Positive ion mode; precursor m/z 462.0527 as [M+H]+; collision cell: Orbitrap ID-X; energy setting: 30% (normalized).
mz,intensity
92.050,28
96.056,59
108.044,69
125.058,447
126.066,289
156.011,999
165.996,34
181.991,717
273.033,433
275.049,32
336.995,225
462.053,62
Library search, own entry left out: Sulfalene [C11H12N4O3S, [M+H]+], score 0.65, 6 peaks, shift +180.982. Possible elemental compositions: C26H14ClF2NOS (+0.3 ppm), C18H15N5O6S2 (-2.1 ppm), C16H15ClF3N7S2 (-3.6 ppm), C15H22ClFNO8PS (-4.8 ppm); 191 CHNOPSFCl formulas within 5 ppm. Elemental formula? C18H15N5O6S2. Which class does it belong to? Benzene and substituted derivatives / Benzenesulfonamides. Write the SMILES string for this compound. COc1nccnc1NS(=O)(=O)c1ccc(NC(=O)C=Cc2ccc([N+](=O)[O-])s2)cc1. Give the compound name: Necrosulfonamide.
